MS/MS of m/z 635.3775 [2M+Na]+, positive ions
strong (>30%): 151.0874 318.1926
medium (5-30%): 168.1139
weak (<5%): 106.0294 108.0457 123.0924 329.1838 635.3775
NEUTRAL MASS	306.1943
FORMULA	C17H26N2O3
PRECURSOR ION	C34H52N4NaO6+
RDBE	6
SMILES	C(COc1c(C)cccc1C)NC(=O)NC1CCOC(C)C1
INSTRUMENT	Bruker timsTOF Pro 2
COLLISION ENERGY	stepped 20/40/60 eV
CCS	250.8
